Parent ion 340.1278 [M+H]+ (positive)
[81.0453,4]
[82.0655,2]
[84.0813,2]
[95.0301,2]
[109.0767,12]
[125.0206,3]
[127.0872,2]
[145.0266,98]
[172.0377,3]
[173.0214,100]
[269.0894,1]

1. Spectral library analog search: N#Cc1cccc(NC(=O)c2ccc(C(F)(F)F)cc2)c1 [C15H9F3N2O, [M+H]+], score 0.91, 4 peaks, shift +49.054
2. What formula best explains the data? C16H16F3N3O2
3. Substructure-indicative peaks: 84.0813 = tetrahydropyridinium (piperidine type)
4. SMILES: C1CCC(c2noc(-c3ccc(F)c(C(F)F)c3)n2)CN1C(C)=O
5. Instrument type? Bruker timsTOF Pro 2
6. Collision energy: 60 eV
7. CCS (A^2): 174.6
